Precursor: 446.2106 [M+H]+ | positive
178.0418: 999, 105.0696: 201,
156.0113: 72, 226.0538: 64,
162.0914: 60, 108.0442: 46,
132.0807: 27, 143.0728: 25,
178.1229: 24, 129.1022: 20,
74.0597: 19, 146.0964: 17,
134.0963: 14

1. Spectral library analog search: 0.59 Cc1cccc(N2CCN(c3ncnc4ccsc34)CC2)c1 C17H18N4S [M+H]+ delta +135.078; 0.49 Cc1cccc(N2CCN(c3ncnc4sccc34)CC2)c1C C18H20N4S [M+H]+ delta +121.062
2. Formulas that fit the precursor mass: C23H31N3O4S (-0.5 ppm), C19H38F2NO2PS2 (-3.7 ppm), C26H30F3NS (-4.0 ppm); 73 CHNOPSFCl formulas within 5 ppm
3. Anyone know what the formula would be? C23H31N3O4S
4. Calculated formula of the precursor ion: C23H32N3O4S+
5. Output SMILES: C(=O)(Nc1ccc(S(=O)(=O)NCCCN2CCOC(c3ccccc3)C2)cc1)C(C)C
6. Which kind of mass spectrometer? Orbitrap ID-X
7. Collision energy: 60% (normalized)
